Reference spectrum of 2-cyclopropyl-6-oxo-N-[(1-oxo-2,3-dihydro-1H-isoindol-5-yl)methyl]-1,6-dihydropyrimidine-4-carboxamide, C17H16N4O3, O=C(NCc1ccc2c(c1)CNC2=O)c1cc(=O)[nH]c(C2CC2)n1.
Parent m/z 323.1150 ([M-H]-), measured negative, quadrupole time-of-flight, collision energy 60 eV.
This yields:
135.056/100 [C7H7N2O-], 66.035/44
144.045/25 [C9H6NO-], 133.041/22 [C7H5N2O-]
132.045/15 [C8H6NO-], 109.041/5 [C5H5N2O-]
94.017/4 [C4H2N2O-]
Ion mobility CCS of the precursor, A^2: 188.4
